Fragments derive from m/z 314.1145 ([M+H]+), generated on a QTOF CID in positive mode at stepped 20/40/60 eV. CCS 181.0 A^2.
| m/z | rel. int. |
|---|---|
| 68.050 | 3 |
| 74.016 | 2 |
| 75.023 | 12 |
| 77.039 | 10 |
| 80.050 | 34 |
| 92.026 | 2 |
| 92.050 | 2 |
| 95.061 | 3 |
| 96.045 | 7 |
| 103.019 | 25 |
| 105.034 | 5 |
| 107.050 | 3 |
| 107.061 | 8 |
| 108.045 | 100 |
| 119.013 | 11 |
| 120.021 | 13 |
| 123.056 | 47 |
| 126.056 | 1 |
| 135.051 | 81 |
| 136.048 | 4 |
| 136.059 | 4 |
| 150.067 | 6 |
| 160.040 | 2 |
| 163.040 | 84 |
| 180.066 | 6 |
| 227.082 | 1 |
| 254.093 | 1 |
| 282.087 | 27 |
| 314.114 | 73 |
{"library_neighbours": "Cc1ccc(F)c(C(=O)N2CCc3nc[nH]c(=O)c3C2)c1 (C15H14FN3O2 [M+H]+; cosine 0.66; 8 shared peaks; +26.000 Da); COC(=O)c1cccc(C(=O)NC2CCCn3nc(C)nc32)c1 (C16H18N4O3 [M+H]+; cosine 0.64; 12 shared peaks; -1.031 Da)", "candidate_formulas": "C11H18F3N3O2S (+0.1 ppm), C16H15N3O4 (+3.1 ppm), C13H16F5NO2 (-9.3 ppm); 45 CHNOPSFCl formulas within 10 ppm", "formula": "C16H15N3O4", "diagnostic_ions": "77.039 = phenyl", "name": "methyl 4-{4-oxo-3H,4H,5H,6H,7H,8H-pyrido[4,3-d]pyrimidine-6-carbonyl}benzoate", "smiles": "c1cc(C(=O)OC)ccc1C(=O)N1CCc2nc[nH]c(=O)c2C1"}
